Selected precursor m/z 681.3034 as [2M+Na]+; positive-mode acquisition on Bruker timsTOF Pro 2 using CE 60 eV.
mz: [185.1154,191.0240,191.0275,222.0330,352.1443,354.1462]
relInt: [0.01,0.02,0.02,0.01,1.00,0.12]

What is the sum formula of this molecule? C18H23N3OS
Which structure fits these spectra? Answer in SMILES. Cc1nc(C(C)NC(=O)N2CCC(Cc3ccccc3)C2)cs1
Title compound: 3-benzyl-N-[1-(2-methyl-1,3-thiazol-4-yl)ethyl]pyrrolidine-1-carboxamide
